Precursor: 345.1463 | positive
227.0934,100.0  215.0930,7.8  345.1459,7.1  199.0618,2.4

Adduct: [M+H]+
Formula: C19H16N6O
Rdbe: 15
Smiles: CCn1c(=O)c2ccccc2n2c(CNc3ccc(C#N)cc3)nnc12
Instrument: Bruker timsTOF Pro 2
Collision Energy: 20 eV
Ccs: 188.3
